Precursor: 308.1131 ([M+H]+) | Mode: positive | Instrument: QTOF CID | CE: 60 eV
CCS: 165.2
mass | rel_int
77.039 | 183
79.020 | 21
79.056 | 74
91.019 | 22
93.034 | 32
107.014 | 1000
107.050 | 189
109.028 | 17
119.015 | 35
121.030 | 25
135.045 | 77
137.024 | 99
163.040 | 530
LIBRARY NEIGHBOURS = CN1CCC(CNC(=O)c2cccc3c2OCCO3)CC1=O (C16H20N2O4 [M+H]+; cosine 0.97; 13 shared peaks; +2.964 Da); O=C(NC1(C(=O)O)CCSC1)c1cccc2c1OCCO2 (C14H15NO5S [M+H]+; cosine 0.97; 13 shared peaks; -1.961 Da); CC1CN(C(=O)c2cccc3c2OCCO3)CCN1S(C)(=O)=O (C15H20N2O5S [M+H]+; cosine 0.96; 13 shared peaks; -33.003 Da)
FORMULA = C15H17NO6
FRAGMENTS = 163.040 C9H7O3+, 107.050 C7H7O+, 107.014 C6H3O2+
DIAGNOSTIC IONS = 77.039 = phenyl
GROUPS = carboxylic acid; amide; benzene ring; morpholine
NAME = 2-[4-(2,3-dihydro-1,4-benzodioxine-5-carbonyl)morpholin-2-yl]acetic acid
SMILES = O=C(O)CC1CN(C(=O)c2cccc3c2OCCO3)CCO1
